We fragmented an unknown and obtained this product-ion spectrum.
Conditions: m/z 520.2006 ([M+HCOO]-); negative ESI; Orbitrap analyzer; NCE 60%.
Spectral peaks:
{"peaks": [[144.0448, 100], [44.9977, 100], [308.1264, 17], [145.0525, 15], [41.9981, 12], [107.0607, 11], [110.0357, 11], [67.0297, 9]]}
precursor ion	C27H27FN5O5-
fragments	145.0525 C7H5N4-, 144.0448 C9H6NO-, 110.0357 C4H4N3O-, 67.0297 C3H3N2-, 41.9981 CNO-
formula	C26H26FN5O3
smiles	COc1ccc2[nH]cc(CCNC(=O)c3cc4n(n3)CCCN(Cc3ccc(F)cc3)C4=O)c2c1
